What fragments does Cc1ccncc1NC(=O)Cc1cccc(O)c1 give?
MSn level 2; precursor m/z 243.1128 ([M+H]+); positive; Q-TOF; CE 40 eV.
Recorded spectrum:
small (up to 5%): m/z 77.039 [C6H5+], 80.049 [C5H6N+], 108.068 [C6H8N2+]
medium (5 to 30%): m/z 82.065, 92.050 [C6H6N+], 110.060
large (over 30%): m/z 109.076 [C6H9N2+], 135.056 [C7H7N2O+]
